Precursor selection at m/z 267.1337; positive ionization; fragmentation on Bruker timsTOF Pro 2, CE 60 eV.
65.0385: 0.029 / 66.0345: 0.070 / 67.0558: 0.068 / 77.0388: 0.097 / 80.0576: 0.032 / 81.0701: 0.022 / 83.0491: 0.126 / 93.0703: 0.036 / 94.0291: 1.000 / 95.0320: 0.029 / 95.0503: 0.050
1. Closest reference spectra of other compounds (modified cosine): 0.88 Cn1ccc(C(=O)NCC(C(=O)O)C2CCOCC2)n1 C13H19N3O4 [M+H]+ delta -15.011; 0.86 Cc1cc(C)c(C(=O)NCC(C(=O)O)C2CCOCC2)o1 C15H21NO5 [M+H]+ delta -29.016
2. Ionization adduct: [M+H]+
3. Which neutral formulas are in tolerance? C11H20F2N2OS (-0.1 ppm), C13H18N2O4 (-0.9 ppm), C13H24ClFS (-2.6 ppm), C16H17F3 (-6.8 ppm); 16 CHNOPSFCl formulas within 10 ppm
4. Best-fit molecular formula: C13H18N2O4
5. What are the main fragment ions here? 94.0291 C5H4NO+; 83.0491 C5H7O+; 77.0388 C6H5+; 67.0558 C5H7+; 66.0345 C4H4N+
6. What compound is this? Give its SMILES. c1(C(=O)NCC(C(=O)O)C2CCOCC2)ccc[nH]1
7. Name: 2-(oxan-4-yl)-3-[(1H-pyrrol-2-yl)formamido]propanoic acid
